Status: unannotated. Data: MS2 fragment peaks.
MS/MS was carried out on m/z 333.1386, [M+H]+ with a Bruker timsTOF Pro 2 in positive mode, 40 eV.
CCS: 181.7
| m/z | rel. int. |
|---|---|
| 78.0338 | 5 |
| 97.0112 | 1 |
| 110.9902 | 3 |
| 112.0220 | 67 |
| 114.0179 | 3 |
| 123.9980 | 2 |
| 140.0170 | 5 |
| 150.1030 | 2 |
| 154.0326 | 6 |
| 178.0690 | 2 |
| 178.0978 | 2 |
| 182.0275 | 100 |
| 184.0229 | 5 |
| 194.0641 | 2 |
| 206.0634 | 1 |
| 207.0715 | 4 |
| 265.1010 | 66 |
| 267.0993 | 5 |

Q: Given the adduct [M+H]+, what is the neutral mass? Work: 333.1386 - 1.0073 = 332.1313 Da.
Mass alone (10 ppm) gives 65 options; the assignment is C16H20N4O2S, error +1.9 ppm, RDBE 9.
Key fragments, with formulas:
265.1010 C13H17N2O2S+, loss of C3H4N2
182.0275 C8H8NO2S+, loss of C8H13N3
154.0326 C7H8NOS+, loss of C9H13N3O
140.0170 C6H6NOS+, loss of C10H15N3O
112.0220 C5H6NS+, loss of C11H15N3O2
78.0338 C5H4N+, loss of C11H17N3O2S
Result: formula C16H20N4O2S, SMILES CC(=O)NCc1ccc(C(=O)N2CCCC2Cn2cccn2)s1
